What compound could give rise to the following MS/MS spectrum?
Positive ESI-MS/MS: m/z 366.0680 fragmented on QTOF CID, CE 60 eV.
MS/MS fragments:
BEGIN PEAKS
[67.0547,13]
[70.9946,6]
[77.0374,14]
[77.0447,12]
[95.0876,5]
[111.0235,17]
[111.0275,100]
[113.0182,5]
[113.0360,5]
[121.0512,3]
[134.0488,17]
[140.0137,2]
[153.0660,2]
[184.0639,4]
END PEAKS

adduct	[M+H]+
formula	C16H16ClN3O3S
smiles	c1ccsc1C(C)NC(=O)C(=O)Nc1ccc(NC(C)=O)c(Cl)c1
name	N'-(3-chloro-4-acetamidophenyl)-N-[1-(thiophen-2-yl)ethyl]ethanediamide
